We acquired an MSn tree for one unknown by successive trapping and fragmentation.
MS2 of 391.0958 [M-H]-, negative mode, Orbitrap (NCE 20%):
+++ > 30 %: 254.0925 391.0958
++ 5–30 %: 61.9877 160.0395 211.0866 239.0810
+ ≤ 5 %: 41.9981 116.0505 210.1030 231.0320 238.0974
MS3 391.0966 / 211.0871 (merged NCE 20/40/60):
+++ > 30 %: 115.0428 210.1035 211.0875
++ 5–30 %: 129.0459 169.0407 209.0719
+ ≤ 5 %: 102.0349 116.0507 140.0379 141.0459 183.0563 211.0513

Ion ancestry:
C21H16ClN4O2-, minus C8H5ClN2O gives C13H11N2O-
Suggest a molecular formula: C21H17ClN4O2. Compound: 4-{2-[3-(3-CHLOROPHENYL)-1,2,4-OXADIAZOL-5-YL]PYRROLIDINE-1-CARBONYL}-1H-INDOLE. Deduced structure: O=C(c1cccc2[nH]ccc12)N1CCCC1c1nc(-c2cccc(Cl)c2)no1.
